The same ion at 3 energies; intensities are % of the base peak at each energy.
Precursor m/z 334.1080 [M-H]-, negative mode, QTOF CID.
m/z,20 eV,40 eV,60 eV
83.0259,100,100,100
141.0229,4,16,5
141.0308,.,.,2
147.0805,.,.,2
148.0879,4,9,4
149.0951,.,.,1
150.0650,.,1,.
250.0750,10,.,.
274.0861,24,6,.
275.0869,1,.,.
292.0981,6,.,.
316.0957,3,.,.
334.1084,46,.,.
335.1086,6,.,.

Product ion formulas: 274.0861 C13H13ClN5-; 250.0750 C12H13ClN3O-; 141.0229 C6H6ClN2-; 83.0259 C3H3N2O-
What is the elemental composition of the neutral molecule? C15H18ClN5O2
Structure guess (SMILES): Cc1nc(C2(NC(=O)c3[nH]nc(C4CC4)c3Cl)CCCC2)no1
